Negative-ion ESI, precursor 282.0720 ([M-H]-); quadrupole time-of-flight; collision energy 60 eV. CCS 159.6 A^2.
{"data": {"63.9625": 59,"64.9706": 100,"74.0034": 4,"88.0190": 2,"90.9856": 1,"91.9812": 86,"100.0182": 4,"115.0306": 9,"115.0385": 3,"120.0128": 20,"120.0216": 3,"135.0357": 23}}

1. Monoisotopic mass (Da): 283.0791
2. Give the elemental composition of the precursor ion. C12H13FN3O2S-
3. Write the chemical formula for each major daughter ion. 91.9812 CH2NO2S-, 64.9706 HO2S-, 63.9625 O2S-
4. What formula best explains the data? C12H14FN3O2S
5. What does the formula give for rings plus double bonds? 7
6. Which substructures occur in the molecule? aniline nitrogen, nitrile, sulfonamide, benzene ring, aryl fluoride
7. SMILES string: N#Cc1ccc(NCCN2CCCS2(=O)=O)c(F)c1
